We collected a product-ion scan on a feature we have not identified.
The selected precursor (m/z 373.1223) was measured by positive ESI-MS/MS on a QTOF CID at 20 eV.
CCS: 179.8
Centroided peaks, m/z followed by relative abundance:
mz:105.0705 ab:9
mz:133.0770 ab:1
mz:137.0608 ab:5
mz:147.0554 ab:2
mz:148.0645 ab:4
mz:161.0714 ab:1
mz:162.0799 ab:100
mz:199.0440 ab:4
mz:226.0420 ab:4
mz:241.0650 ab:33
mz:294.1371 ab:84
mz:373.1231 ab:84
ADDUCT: [M+H]+
FORMULA: C19H20N2O4S
SMILES: COc1cc(Cc2noc(CCc3ccccc3)n2)ccc1S(C)(=O)=O
